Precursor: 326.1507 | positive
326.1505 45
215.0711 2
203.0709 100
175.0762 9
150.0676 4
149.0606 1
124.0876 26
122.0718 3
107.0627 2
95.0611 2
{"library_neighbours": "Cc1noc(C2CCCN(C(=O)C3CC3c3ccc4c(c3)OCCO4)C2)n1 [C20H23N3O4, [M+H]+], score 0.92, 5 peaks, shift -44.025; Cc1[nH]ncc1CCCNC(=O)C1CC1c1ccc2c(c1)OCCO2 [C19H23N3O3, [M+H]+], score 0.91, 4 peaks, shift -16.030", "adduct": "[M+H]+", "neutral_mass": "325.1426", "formula": "C18H19N3O3", "smiles": "O=C(C1CC1c1ccc2c(c1)OCCO2)N1CCc2[nH]ncc2C1", "instrument": "Bruker timsTOF Pro 2", "collision_energy": "20 eV", "ccs": "180.0"}
